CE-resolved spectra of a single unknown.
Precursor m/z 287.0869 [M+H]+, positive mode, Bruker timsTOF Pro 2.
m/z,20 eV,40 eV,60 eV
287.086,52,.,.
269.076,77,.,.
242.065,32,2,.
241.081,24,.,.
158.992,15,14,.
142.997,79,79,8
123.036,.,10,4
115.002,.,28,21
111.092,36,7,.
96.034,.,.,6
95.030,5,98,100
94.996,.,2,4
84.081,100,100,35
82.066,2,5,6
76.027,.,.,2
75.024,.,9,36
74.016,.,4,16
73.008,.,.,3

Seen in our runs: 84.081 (C5H10N+) tops the low-energy scan, 95.030 (C6H4F+) tops the high-energy scan.
1. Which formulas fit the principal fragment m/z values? 269.076 C12H14FN2O2S+; 242.065 C11H13FNO2S+; 241.081 C11H14FN2OS+; 158.992 C6H4FO2S+; 142.997 C6H4FOS+; 115.002 C5H4FS+; 111.092 C6H11N2+; 95.030 C6H4F+
2. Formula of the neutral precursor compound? C12H15FN2O3S
3. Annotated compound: 4-fluoro-N-(2-oxoazepan-3-yl)benzene-1-sulfonamide
4. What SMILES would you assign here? O=C1NCCCCC1NS(=O)(=O)c1ccc(F)cc1
